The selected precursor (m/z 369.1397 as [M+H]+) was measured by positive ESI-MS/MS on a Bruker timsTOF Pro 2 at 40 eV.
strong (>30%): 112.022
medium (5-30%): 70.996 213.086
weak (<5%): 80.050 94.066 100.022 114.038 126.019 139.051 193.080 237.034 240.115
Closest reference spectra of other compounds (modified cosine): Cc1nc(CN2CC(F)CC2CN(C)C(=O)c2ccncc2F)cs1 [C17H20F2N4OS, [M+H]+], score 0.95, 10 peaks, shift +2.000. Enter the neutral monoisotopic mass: 368.1318. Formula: C16H21FN4O3S. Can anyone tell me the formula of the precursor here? C16H22FN4O3S+. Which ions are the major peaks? 213.086 C10H14FN2S+; 112.022 C5H6NS+. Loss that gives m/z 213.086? C6H8N2O3. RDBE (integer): 8. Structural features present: amide; methoxy; tertiary amine; pyrrolidine; thiazole. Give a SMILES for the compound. COc1cc(C(=O)N(C)CC2CC(F)CN2Cc2csc(C)n2)on1.
